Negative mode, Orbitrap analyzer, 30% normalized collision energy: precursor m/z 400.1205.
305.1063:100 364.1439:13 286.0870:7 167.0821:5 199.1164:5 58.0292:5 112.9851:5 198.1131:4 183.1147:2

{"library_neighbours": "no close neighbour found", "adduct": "[M+Cl]-", "candidate_formulas": "C19H19F4N3 (-1.1 ppm), C18H24ClN3O3 (+1.3 ppm), C12H25ClN7O2P (+4.1 ppm), C24H19N3O (-4.7 ppm); 36 CHNOPSFCl formulas within 5 ppm", "formula": "C18H24ClN3O3", "fragments": "364.1439 C18H23ClN3O3-, 305.1063 C16H18ClN2O2-, 167.0821 C8H11N2O2-, 58.0292 C2H4NO-", "rdbe": "8", "smiles": "CNC(=O)C1(NC(=O)CC(NC(C)=O)c2ccc(Cl)cc2)CCCC1", "name": "1-[3-(4-chlorophenyl)-3-acetamidopropanamido]-N-methylcyclopentane-1-carboxamide"}
